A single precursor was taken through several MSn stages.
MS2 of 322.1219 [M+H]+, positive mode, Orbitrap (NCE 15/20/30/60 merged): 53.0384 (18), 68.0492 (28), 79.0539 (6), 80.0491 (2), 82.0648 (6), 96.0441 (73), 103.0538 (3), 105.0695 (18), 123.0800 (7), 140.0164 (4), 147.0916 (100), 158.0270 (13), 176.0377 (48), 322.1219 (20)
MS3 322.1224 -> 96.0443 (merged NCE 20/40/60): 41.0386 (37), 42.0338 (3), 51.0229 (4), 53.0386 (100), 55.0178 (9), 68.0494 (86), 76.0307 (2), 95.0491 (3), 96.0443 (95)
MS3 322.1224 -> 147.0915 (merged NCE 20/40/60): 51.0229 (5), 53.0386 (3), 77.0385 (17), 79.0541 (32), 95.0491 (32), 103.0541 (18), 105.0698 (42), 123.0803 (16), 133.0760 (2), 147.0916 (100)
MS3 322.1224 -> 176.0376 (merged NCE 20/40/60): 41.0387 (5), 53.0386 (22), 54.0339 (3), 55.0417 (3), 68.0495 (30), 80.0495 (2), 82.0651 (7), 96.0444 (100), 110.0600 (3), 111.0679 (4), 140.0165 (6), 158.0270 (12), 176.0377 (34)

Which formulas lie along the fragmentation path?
C15H20N3O3S+ -(C6H9NO3S)-> C9H11N2+
Formula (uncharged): C15H19N3O3S. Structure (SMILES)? Cc1cc(C)cc(-c2noc(CC3CNCCS3(=O)=O)n2)c1. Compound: 2-{[3-(3,5-dimethylphenyl)-1,2,4-oxadiazol-5-yl]methyl}-1lambda6-thiomorpholine-1,1-dione.
